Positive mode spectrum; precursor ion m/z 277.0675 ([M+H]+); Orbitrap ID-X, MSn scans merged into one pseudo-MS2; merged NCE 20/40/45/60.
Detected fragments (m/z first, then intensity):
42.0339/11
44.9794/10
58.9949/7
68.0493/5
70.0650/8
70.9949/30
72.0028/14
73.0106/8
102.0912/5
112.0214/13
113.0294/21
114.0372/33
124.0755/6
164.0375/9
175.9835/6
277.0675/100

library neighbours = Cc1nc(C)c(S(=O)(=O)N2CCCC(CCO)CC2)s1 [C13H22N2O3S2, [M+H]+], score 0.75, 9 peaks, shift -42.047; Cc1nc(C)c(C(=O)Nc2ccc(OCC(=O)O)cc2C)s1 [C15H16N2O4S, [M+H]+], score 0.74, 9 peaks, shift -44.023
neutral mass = 276.0602
candidate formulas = C10H16N2O3S2 (0.0 ppm), C15H10F2O3 (+1.5 ppm), C13H12F4S (+2.3 ppm), C7H14F2N2O5S (+3.9 ppm); 23 CHNOPSFCl formulas within 5 ppm
formula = C10H16N2O3S2
fragments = 164.0375 C5H10NO3S+; 114.0372 C5H8NS+; 113.0294 C5H7NS+; 112.0214 C5H6NS+; 42.0339 C2H4N+
diagnostic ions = 70.0650 = pyrrolinium (proline/pyrrolidine immonium)
smiles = COC1CCN(S(=O)(=O)c2sc(C)nc2C)C1
